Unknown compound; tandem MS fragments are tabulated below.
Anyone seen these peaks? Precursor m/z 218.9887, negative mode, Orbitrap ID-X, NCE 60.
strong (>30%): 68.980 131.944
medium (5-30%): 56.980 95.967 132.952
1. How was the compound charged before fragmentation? [M-H]-
2. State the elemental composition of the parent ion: C8H8ClO3S-
3. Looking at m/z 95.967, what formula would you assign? C4OS-
4. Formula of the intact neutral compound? C8H9ClO3S
5. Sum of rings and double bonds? 4
6. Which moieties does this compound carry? carboxylic acid, thiophene, aryl chloride
7. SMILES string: CC(C)Oc1cc(C(=O)O)sc1Cl
